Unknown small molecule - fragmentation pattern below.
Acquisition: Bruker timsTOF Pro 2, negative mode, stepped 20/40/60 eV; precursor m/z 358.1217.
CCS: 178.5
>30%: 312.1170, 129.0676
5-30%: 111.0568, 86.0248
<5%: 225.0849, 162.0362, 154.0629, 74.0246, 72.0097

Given [M+HCOO]-, one obtains M = 358.1217 - 44.9982 = 313.1235 Da.
Mass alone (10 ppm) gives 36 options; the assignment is C14H17F2N3O3, error -1.0 ppm, RDBE 7.
What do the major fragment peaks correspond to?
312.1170 C14H16F2N3O3-, loss of formic acid from the adduct (CH2O2)
225.0849 C11H11F2N2O-, loss of C4H7NO4
129.0676 C5H9N2O2-, loss of C10H9F2NO3
111.0568 C5H7N2O-, loss of C10H11F2NO4
86.0248 C3H4NO2-, loss of C12H14F2N2O3
Match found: C14H17F2N3O3 / C(C)(NC(=O)N1CCOC(C(N)=O)C1)c1cccc(F)c1F
